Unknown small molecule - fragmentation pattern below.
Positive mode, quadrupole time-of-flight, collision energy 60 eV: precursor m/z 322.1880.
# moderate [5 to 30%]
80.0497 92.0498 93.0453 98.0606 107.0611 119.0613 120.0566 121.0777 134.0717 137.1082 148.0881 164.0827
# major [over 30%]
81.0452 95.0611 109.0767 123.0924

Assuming [M+H]+, what neutral mass results? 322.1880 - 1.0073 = 321.1807 Da.
Candidates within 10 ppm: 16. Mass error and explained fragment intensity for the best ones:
C15H23N5O3 +2.0 ppm, 97%
C13H20FN9 -5.7 ppm, 88%
C10H21F2N9O -9.3 ppm, 83%
Peak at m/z 164.0827: consistent with C8H10N3O+ from C15H23N5O3, impossible for C13H20FN9.
Best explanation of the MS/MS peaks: C15H23N5O3 (+2.0 ppm, RDBE 7).
Key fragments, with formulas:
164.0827 C8H10N3O+, loss of C7H14N2O2
134.0717 C7H8N3+, loss of C8H16N2O3
123.0924 C7H11N2+, loss of C8H13N3O3
120.0566 C6H6N3+, loss of C9H18N2O3
109.0767 C6H9N2+, loss of C9H15N3O3
98.0606 C5H8NO+, loss of C10H16N4O2
95.0611 C5H7N2+, loss of C10H17N3O3
93.0453 C5H5N2+, loss of C10H19N3O3
81.0452 C4H5N2+, loss of C11H19N3O3
Fragments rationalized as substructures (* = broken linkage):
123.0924 *CC(*)c1cnn(CC)c1
109.0767 *C(*)c1cnn(CC)c1
98.0606 *CN1CCOC(*)C1
95.0611 *c1cnn(CC)c1
Solution: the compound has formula C15H23N5O3 and SMILES CCn1cc(C2CN(Cc3nc(CCOC)no3)CCO2)cn1.
